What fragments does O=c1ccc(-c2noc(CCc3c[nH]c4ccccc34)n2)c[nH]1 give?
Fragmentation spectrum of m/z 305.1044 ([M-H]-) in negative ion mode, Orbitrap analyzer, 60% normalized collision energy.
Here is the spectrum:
STRONG	134.035
MEDIUM	119.025, 133.028, 142.066
WEAK	41.998
